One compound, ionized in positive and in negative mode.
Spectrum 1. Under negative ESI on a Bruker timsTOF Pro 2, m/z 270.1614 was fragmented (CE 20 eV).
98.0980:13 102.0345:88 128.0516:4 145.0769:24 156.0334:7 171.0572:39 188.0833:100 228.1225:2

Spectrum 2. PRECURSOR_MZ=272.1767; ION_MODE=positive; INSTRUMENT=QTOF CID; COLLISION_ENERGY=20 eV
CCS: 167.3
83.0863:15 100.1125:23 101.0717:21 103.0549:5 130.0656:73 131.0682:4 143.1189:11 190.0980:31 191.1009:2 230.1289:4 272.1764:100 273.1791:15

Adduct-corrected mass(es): 271.1687 from 270.1614 as [M-H]-; 271.1694 from 272.1767 as [M+H]+.
FORMULA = C16H21N3O
FRAGMENTS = from the [M-H]- precursor, 188.0833 C10H10N3O-, 171.0572 C10H7N2O-, 145.0769 C9H9N2-, 102.0345 C7H4N-, 98.0980 C6H12N-
SMILES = C=CCC(CC)NC(=O)NC(C)c1cccc(C#N)c1
